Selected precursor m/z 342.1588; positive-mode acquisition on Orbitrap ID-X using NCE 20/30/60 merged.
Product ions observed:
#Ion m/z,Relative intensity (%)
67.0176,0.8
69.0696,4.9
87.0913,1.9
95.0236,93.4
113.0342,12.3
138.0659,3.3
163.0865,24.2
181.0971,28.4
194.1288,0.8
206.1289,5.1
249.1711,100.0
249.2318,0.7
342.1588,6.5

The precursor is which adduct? [M+H]+. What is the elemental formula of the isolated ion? C14H24N5O3S+. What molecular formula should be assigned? C14H23N5O3S. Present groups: amide; sulfonamide; piperazine; pyrazole. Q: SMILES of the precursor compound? c1cc(C(=O)N2CCN(S(=O)(=O)NC)CC2)nn1C1CCCC1.
